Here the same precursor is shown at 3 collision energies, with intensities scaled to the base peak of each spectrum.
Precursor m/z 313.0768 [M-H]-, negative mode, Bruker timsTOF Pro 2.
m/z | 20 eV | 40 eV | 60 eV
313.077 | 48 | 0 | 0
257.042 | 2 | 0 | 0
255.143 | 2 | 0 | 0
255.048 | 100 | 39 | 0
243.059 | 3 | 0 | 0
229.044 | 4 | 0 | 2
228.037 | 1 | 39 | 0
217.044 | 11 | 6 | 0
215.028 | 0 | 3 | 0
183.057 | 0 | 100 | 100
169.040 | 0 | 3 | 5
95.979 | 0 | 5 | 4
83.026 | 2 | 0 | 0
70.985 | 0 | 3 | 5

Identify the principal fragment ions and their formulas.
217.044 C11H9N2OS-, 183.057 C11H7N2O-
Q: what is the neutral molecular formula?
C15H14N4O2S
What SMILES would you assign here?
Cc1nnc(CSc2nc(=O)c(C)c(-c3ccccc3)[nH]2)o1
